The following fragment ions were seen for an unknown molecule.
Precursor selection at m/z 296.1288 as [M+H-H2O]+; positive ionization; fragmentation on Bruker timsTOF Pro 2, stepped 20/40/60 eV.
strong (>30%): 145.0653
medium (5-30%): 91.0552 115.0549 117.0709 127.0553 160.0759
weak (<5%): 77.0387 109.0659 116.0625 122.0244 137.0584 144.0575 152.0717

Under [M+H-H2O]+, neutral M equals 296.1288 + 17.0033 = 313.1321 Da.
Formula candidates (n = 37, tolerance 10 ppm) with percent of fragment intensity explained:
C11H19N7O2S 0.0 ppm, 100%
C18H19NO4 +2.2 ppm, 99%
C13H20ClN5O2 +4.9 ppm, 100%
C12H20N5O3P +5.5 ppm, 100%
Candidate C18H19NO4 preferred (+2.2 ppm, RDBE 10); candidates such as C11H19N7O2S achieve the same coverage only with more heteroatom kinds.
Reading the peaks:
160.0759 C10H10NO+, loss of C8H8O2
145.0653 C10H9O+, loss of C8H9NO2
127.0553 C10H7+, loss of C8H11NO3
117.0709 C9H9+, loss of C9H9NO3
115.0549 C9H7+, loss of C9H11NO3
91.0552 C7H7+, loss of C11H11NO3
Spectrum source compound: c1cccc2c(C)c(CNC(=O)C3CC4(C3)CC4C(=O)O)oc12, C18H19NO4.
